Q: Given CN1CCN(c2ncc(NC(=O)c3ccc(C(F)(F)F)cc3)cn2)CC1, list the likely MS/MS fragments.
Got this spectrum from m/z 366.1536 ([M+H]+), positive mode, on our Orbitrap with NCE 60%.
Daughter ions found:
m/z,rel_int %
58.065,30
84.080,4
110.071,9
120.055,4
136.074,15
138.066,27
163.061,6
173.021,70
198.052,3
291.086,3
309.096,100
335.111,4
